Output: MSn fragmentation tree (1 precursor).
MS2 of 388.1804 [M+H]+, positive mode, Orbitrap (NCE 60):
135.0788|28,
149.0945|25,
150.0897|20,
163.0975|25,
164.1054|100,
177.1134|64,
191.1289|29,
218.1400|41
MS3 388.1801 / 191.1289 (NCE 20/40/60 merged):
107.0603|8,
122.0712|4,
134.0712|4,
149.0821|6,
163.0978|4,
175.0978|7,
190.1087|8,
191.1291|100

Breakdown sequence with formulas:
C19H26N5O2S+, minus C9H11NO2S gives C10H15N4+
Which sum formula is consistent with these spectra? C19H25N5O2S. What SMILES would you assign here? C1CN(C2=CC3=NC(C)CN3C=N2)CCN1S(=O)(=O)c1ccc(C)c(C)c1. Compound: 1-(3,4-DIMETHYLBENZENESULFONYL)-4-{2-METHYL-2H,3H-IMIDAZO[1,2-C]PYRIMIDIN-7-YL}PIPERAZINE.
